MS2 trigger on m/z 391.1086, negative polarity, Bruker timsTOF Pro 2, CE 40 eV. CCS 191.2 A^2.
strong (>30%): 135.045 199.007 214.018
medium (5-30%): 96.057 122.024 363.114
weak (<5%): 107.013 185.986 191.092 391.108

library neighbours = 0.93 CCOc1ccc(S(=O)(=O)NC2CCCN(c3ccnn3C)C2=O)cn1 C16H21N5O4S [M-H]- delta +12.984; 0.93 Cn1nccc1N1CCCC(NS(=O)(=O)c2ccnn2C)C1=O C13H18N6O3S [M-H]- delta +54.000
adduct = [M-H]-
formula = C17H20N4O5S
fragments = 363.114 C16H19N4O4S-, 214.018 C8H8NO4S-, 199.007 C8H7O4S-, 185.986 C6H4NO4S-, 135.045 C8H7O2-, 96.057 C4H6N3-
groups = lactam, sulfonamide, benzene ring, pyrazole
smiles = Cn1nccc1N1CCCC(NS(=O)(=O)c2ccc3c(c2)OCCO3)C1=O
